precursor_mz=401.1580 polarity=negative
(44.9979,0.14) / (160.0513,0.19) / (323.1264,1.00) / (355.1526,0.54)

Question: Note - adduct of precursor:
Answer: [M+HCOO]-
Question: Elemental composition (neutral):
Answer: C17H20N6O3
Question: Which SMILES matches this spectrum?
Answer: CCn1c(C2CC(OC)CN2C(=O)c2ccc3nccn3c2)n[nH]c1=O
Question: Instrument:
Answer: Orbitrap ID-X
Question: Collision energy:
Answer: NCE 15%
